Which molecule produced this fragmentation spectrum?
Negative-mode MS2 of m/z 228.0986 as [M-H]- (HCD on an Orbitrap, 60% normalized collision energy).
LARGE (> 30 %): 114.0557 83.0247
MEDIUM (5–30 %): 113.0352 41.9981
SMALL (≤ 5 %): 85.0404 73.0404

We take [M-H]-, so the intact neutral weighs 228.0986 + 1.0073 = 229.1059 Da.
3 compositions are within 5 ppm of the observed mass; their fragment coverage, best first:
C9H15N3O4 -1.7 ppm, 100%
C7H17F2N3OS -0.7 ppm, 11%
C10H16FN3S +4.3 ppm, 0%
Annotation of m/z 114.0557 as C5H8NO2- requires C9H15N3O4; C7H17F2N3OS cannot supply it.
Best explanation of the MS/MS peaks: C9H15N3O4 (-1.7 ppm, RDBE 4).
Peak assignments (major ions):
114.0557 C5H8NO2-, loss of C4H6N2O2
113.0352 C4H5N2O2-, loss of C5H9NO2
85.0404 C3H5N2O-, loss of C6H9NO3
83.0247 C3H3N2O-, loss of C6H11NO3
41.9981 CNO-, loss of C8H14N2O3; cyanate
Proposed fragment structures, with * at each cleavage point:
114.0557 *N1CCCC1C(=O)O
113.0352 *C(=O)CNC(=O)CN
85.0404 *CNC(=O)CN
These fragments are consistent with H-Gly-Gly-Pro-OH, C9H15N3O4 (NCC(=O)NCC(=O)N1CCCC1C(=O)O).
Can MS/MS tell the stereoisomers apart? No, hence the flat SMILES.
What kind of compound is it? Amino acids, peptides, and analogues
